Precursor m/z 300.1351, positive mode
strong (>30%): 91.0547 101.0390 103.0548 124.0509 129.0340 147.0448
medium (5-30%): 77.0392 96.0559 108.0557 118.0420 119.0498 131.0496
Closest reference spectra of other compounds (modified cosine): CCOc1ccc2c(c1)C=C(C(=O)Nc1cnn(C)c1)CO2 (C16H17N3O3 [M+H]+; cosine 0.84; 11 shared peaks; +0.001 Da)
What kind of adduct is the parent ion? [M+H]+
Give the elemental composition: C16H17N3O3
Structurally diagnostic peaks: 91.0547 = benzyl/tropylium, 77.0392 = phenyl
IHD? 10
Which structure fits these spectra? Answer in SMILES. CCOc1cccc2c1OCC(C(=O)Nc1cnn(C)c1)=C2
MS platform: Bruker timsTOF Pro 2
Collision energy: 60 eV
CCS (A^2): 182.8
